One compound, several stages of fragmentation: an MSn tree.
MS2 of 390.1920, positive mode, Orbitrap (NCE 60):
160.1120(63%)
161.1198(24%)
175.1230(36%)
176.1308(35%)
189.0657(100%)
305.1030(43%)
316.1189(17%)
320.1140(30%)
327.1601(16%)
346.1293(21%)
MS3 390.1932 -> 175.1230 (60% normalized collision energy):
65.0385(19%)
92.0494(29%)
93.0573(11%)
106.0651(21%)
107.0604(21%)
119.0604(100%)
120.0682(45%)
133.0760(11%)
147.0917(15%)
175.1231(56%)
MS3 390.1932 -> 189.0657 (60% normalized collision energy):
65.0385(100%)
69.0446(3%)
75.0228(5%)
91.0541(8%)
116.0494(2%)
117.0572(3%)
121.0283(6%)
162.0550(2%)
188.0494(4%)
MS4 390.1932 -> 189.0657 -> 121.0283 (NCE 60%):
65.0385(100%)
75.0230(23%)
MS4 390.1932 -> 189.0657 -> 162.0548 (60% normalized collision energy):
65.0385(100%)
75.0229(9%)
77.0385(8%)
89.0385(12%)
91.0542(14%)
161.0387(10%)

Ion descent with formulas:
C22H24N5O2+ -(C11H9N3O2)-> C11H15N2+
Adduct	[M+H]+
Formula	C22H23N5O2
Smiles	O=C(O)c1cccc(Nc2ccnc(Nc3ccc(N4CCCCC4)cc3)n2)c1
